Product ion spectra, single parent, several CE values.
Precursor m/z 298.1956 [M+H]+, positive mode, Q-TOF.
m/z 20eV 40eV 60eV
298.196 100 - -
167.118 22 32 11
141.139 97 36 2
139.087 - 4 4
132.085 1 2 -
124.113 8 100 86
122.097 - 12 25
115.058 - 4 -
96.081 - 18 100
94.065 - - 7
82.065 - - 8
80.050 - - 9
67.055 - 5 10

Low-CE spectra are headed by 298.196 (C15H28N3OS+); high-CE spectra are headed by 96.081 (C6H10N+).
Formula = C15H27N3OS
Smiles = CSC1CCC(NC(=O)NC2CCN3CCCCC23)C1
